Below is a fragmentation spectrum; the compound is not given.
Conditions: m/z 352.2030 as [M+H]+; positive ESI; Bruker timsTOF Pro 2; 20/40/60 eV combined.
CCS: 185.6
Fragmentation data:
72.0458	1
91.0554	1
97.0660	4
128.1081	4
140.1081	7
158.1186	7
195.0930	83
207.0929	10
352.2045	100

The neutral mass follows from [M+H]+ as 352.2030 - 1.0073 = 351.1957 Da.
Exam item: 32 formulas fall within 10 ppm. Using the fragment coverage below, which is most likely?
C12H27FN7O2P +2.7 ppm, 87%
C21H25N3O2 +3.0 ppm, 94%
C11H23F2N9O2 +4.1 ppm, 94%
Tie-break: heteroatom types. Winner C21H25N3O2 (+3.0 ppm, RDBE 11); runner-up C11H23F2N9O2 needs more element kinds.
Consistent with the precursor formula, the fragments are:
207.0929 C14H11N2+, loss of C7H15NO2
195.0930 C13H11N2+, loss of C8H15NO2
158.1186 C8H16NO2+, loss of C13H10N2
140.1081 C8H14NO+, loss of C13H12N2O
128.1081 C7H14NO+, loss of C14H12N2O
97.0660 C6H9O+, loss of C15H17N3O
These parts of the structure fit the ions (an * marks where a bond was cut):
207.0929 *Cc1c(-c2ccccc2)nc2ccccn12
195.0930 *c1c(-c2ccccc2)nc2ccccn12
158.1186 *CN(C)CC1(O)CCOCC1
140.1081 *CN(C)CC1(*)CCOCC1
Structure: c1cccn2c(CN(C)CC3(O)CCOCC3)c(-c3ccccc3)nc12 (C21H25N3O2).
